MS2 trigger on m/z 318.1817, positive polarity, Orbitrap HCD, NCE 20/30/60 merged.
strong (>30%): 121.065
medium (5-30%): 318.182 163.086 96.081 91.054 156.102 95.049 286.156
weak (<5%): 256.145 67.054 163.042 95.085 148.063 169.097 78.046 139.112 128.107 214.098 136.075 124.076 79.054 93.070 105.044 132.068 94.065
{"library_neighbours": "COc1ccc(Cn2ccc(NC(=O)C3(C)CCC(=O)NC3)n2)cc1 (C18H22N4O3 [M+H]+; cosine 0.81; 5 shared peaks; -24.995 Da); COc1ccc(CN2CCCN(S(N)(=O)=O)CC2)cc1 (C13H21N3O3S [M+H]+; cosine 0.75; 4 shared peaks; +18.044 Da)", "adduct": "[M+H]+", "formula": "C17H23N3O3", "fragments": "163.086 C9H11N2O+, 121.065 C8H9O+, 96.081 C6H10N+", "diagnostic_ions": "121.065 = methoxybenzyl; 91.054 = benzyl/tropylium", "groups": "methoxy, secondary amine, benzene ring, piperidine", "smiles": "COCC1(c2nc(Cc3ccc(OC)cc3)no2)CCNCC1"}
